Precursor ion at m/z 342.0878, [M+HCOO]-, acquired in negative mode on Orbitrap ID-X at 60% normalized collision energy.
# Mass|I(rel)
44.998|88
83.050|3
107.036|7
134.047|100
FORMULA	C11H15N5O3S
PRECURSOR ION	C12H16N5O5S-
FRAGMENTS	134.047 C5H4N5-
RDBE	7
NP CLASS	Carbohydrates; Nucleosides
GROUPS	alcohol, thioether, imidazole, pyrimidine
SMILES	CSCC1OC(n2cnc3c(N)ncnc32)C(O)C1O
NAME	2-(6-aminopurin-9-yl)-5-(methylsulfanylmethyl)oxolane-3,4-diol
